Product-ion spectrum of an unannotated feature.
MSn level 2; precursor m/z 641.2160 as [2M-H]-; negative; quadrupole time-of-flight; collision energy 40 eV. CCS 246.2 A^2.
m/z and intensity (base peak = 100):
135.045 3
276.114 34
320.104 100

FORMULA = C18H15N3O3
SMILES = c1(C(=O)O)ccc(CCNC(=O)c2ccc3nccnc3c2)cc1
